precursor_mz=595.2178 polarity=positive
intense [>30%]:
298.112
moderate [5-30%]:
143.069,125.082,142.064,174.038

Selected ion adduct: [2M+H]+
If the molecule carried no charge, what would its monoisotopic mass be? 297.1048
Provide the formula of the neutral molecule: C15H15N5S
Which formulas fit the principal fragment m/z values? 298.112 C15H16N5S+, 142.064 C10H8N+, 125.082 C5H9N4+
Predicted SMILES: Nc1nnc(SCc2cnc3ccccc3c2)n1C1CC1
Instrument: Bruker timsTOF Pro 2
Collision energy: 40 eV
CCS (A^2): 228.7
